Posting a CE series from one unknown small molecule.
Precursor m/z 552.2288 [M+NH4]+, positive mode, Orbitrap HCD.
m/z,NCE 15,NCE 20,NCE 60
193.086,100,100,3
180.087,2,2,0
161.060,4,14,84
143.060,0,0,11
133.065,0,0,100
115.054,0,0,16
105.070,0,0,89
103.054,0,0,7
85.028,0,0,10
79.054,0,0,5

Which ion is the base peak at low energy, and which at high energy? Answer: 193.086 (C11H13O3+) and 133.065 (C9H9O+), respectively.
1. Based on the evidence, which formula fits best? C23H34O14
2. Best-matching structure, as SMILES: COc1cc(C=CCOC2OC(CO)C(O)C(O)C2O)cc(OC)c1OC1OC(CO)C(O)C(O)C1O
3. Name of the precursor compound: Isosyringinoside
